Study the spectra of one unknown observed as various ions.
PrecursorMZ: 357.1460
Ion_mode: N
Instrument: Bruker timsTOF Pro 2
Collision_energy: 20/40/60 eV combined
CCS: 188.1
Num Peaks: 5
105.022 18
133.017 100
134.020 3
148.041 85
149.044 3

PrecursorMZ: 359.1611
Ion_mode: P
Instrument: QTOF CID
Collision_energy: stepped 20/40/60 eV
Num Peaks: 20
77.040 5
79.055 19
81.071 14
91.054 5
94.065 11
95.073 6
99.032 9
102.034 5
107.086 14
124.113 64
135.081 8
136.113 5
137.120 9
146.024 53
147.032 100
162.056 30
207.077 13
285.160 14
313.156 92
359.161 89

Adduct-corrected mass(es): 358.1533 from 357.1460 as [M-H]-, 358.1538 from 359.1611 as [M+H]+.
Elemental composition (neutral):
C19H22N2O5
Fragment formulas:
from the [M-H]- precursor, 148.041 C8H6NO2-, 133.017 C7H3NO2-, 105.022 C6H3NO-
In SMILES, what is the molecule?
COc1cc(C#N)ccc1OCC(=O)N1C(C(=O)O)CC2CCCCC21
